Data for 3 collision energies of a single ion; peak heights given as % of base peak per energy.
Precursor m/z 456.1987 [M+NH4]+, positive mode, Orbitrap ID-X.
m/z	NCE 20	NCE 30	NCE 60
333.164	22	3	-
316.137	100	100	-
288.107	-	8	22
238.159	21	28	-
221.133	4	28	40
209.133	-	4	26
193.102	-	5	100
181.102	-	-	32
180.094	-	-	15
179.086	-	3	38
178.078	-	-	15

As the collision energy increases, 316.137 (C18H22NO2S+) gives way to 193.102 (C15H13+) as the dominant ion.
- Fragment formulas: 333.164 C18H25N2O2S+, 316.137 C18H22NO2S+, 288.107 C16H18NO2S+, 238.159 C17H20N+, 221.133 C17H17+, 209.133 C16H17+, 193.102 C15H13+, 181.102 C14H13+
- Molecular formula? C21H30N2O4S2
- Ontology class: Benzenoids > Benzene and substituted derivatives > Biphenyls and derivatives
- Structure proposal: CC(CNS(=O)(=O)C(C)C)c1ccc(-c2ccc(CCNS(C)(=O)=O)cc2)cc1
- What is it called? Mibampator
